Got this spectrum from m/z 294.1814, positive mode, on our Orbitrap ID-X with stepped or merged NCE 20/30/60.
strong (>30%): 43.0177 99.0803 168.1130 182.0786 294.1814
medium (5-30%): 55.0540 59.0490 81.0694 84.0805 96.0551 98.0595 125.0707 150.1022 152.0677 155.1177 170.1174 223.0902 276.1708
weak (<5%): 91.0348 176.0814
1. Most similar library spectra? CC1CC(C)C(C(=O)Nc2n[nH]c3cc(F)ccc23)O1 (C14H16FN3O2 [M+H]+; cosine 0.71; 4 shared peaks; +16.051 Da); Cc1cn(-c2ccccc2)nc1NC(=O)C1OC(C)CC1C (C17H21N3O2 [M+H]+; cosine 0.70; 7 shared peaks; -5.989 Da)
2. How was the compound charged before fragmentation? [M+H]+
3. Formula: C15H23N3O3
4. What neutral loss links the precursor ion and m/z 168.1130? C7H10O2
5. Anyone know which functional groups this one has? amide; pyrazole
6. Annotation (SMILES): CC1CC(C)C(C(=O)Nc2cc(C3CCCOC3)[nH]n2)O1
